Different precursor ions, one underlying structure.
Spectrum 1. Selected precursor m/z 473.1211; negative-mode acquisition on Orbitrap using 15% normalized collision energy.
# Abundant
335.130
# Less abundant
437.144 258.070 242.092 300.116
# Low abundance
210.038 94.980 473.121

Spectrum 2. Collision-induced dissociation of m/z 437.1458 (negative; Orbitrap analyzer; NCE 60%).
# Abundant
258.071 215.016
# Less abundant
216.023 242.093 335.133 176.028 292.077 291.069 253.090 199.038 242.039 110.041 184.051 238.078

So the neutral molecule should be 438.1517 from 473.1211 as [M+Cl]-; 438.1531 from 437.1458 as [M-H]-.
Formula: C23H23FN4O2S
Fragments: from the [M+Cl]- precursor, 437.144 C23H22FN4O2S-
Smiles: CCC(SC1=Nc2ccccc2C2=NC(C(C)C)C(=O)N12)C(=O)Nc1ccc(F)cc1
